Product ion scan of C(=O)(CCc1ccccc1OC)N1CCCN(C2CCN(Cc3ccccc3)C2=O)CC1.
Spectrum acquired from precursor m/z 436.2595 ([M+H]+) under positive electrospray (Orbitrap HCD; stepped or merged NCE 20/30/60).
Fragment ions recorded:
m/z (Th)	int	Ion
58.0649	8.3	C3H8N+
84.0805	6.3	C5H10N+
91.0539	21.6	C7H7+
120.0805	6.3	C8H10N+
121.0645	26.2	C8H9O+
127.1227	38.4	C7H15N2+
135.0801	4.9	C9H11O+
217.1335	7.1	C13H17N2O+
220.1331	14.1	C13H18NO2+
274.1913	100.0	C16H24N3O+
289.1911	6.4	C17H25N2O2+
436.2589	59.6	C26H34N3O3+
